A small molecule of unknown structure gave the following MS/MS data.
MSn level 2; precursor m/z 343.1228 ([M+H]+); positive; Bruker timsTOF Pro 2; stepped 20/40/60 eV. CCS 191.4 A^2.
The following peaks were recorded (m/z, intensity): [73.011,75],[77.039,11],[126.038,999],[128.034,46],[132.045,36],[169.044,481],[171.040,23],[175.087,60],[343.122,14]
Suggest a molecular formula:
C17H18N4O2S
Please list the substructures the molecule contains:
nitrile; urea; benzene ring; thiazole
Best-matching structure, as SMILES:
Cc1csc(C(C)NC(=O)N2CC(Oc3ccc(C#N)cc3)C2)n1
Assigned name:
3-(4-cyanophenoxy)-N-[1-(4-methyl-1,3-thiazol-2-yl)ethyl]azetidine-1-carboxamide
